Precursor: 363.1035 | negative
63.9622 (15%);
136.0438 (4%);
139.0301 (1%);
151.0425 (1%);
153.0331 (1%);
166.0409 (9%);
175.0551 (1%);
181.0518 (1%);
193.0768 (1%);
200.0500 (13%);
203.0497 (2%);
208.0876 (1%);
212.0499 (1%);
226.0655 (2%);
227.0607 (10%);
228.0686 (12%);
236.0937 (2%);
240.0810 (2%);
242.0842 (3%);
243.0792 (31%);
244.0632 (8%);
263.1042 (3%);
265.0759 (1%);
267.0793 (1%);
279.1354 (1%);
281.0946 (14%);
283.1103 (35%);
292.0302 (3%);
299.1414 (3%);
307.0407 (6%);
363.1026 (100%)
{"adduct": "[M-H]-", "candidate_formulas": "C9H20Cl2F2N8O (+0.7 ppm), C17H18ClFN4O2 (+1.5 ppm), C15H17FN6O2S (-2.7 ppm), C13H20N2O10 (-2.8 ppm); 60 CHNOPSFCl formulas within 5 ppm", "formula": "C15H17FN6O2S", "smiles": "CC(C)(C)NS(=O)(=O)c1cncc(-c2cc(F)c3nc(N)nn3c2)c1", "instrument": "Orbitrap ID-X, MSn scans merged into one pseudo-MS2", "collision_energy": "stepped or merged NCE 20/40/45/60"}
